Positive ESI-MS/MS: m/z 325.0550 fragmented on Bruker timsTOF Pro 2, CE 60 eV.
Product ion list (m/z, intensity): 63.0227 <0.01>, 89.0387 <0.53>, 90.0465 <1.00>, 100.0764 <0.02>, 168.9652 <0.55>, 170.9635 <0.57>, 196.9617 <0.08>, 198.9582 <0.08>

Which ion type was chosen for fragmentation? [M+H]+
Assigned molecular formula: C14H17BrN2O2
Compound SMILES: c1c(C)cc(Br)cc1C(=O)N1CC(C(=O)NCC)C1
